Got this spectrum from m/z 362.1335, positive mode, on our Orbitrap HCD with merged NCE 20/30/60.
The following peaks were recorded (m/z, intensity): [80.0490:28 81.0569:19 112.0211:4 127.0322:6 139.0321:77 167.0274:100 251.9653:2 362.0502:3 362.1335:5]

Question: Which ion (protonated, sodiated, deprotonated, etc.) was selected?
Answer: [M+H]+
Question: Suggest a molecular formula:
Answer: C21H19N3OS
Question: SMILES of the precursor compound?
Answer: Cc1ccnc(SCC(=O)N2c3ccccc3CCc3ccccc32)n1
